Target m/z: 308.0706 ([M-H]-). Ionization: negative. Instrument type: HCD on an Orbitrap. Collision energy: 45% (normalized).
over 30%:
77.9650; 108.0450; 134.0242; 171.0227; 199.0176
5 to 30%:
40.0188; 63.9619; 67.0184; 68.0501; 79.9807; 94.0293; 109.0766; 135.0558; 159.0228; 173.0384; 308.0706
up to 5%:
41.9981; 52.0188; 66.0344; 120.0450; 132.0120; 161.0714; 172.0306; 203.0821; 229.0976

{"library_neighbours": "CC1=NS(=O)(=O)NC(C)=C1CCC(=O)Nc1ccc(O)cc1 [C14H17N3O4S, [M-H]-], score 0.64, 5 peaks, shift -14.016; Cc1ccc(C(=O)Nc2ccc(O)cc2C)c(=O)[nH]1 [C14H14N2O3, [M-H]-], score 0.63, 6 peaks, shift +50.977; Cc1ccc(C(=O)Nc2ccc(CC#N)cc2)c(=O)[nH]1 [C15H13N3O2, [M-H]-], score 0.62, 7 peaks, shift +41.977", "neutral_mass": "309.0783", "candidate_formulas": "C13H15N3O4S (-1.5 ppm), C14H16FN3S2 (+2.9 ppm), C13H18ClF2NOS (+4.2 ppm); 29 CHNOPSFCl formulas within 5 ppm", "formula": "C13H15N3O4S", "rdbe": "8", "smiles": "CC1=NS(=O)(=O)NC(C)=C1CC(=O)Nc1cccc(O)c1"}
